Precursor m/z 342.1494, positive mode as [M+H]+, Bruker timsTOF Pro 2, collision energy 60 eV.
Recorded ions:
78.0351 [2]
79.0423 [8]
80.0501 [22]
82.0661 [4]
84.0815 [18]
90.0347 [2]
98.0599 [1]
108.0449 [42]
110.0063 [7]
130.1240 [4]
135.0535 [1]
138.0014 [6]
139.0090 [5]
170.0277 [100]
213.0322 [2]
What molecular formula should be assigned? C15H23N3O4S
Proposed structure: CCOCC1CCN(C(=O)NCc2ncccc2S(C)(=O)=O)C1
